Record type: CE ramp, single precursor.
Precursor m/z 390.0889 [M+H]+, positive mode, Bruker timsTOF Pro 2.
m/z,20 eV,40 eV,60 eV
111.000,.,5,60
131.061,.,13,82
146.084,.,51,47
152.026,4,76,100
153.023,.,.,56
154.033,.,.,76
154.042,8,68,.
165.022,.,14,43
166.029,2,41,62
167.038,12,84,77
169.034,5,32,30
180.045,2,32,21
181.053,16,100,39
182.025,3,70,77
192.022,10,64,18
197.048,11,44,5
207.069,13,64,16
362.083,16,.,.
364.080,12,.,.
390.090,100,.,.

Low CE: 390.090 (C18H18Cl2N5O+) most intense. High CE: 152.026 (C8H7ClN+) most intense.
Suggest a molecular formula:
C18H17Cl2N5O
Structure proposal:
Cc1c(C(=O)Nc2cccc(Cl)c2N(C)C)nnn1-c1ccccc1Cl
Structure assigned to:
N-[3-chloro-2-(dimethylamino)phenyl]-1-(2-chlorophenyl)-5-methyl-1H-1,2,3-triazole-4-carboxamide
